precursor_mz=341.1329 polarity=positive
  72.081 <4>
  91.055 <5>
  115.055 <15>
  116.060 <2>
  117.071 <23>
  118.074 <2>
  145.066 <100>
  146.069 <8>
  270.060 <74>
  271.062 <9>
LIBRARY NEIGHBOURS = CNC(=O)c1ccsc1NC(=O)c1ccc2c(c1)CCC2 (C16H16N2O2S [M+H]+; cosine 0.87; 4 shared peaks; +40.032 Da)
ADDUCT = [M+H]+
CANDIDATE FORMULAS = C19H20N2O2S (+3.2 ppm), C15H26ClFO3S (-5.6 ppm), C12H20F3N4O2P (-5.8 ppm), C13H20ClF3N4O (-6.3 ppm), C10H19F2N6O3P (+9.4 ppm); 69 CHNOPSFCl formulas within 10 ppm
FORMULA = C19H20N2O2S
FRAGMENTS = 270.060 C15H12NO2S+, 145.066 C10H9O+, 117.071 C9H9+, 115.055 C9H7+, 91.055 C7H7+
DIAGNOSTIC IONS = 91.055 = benzyl/tropylium
GROUPS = amide, benzene ring, thiophene
SMILES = CN(C(=O)c1ccsc1NC(=O)c1ccc2c(c1)CCC2)C1CC1
INSTRUMENT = Bruker timsTOF Pro 2
COLLISION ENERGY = stepped 20/40/60 eV
CCS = 184.6
